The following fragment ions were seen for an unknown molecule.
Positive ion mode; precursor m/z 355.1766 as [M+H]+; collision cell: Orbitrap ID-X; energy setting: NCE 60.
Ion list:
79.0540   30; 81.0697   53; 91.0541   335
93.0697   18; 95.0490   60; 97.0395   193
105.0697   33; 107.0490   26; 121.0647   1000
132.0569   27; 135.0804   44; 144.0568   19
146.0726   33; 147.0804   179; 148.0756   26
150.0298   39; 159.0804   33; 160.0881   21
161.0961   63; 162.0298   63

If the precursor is [M+H]+, then M = 355.1766 - 1.0073 = 354.1693 Da.
Even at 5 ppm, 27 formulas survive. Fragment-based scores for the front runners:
C19H22N4O3 +0.4 ppm, 100%
C14H23ClN8O +2.8 ppm, 100%
C16H23FN4O4 -2.9 ppm, 100%
C13H23N8O2P +3.3 ppm, 100%
Candidate C19H22N4O3 preferred (+0.4 ppm, RDBE 11); candidates such as C14H23ClN8O achieve the same coverage only with more heteroatom kinds.
Fragment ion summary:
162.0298 C7H4N3O2+, loss of C12H19NO
161.0961 C11H13O+, loss of C8H10N4O2
147.0804 C10H11O+, loss of C9H12N4O2
121.0647 C8H9O+, loss of C11H14N4O2
95.0490 C6H7O+, loss of C13H16N4O2
91.0541 C7H7+, loss of C12H16N4O3; benzyl/tropylium
81.0697 C6H9+, loss of C13H14N4O3
Q: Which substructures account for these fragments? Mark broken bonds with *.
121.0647 *Cc1cccc(OC)c1
95.0490 *Oc1cccc(*)c1
91.0541 *Cc1cccc(*)c1
Structure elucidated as COc1cccc(CC2CCN(C(=O)c3nccnc3C(N)=O)CC2)c1; its formula is C19H22N4O3.
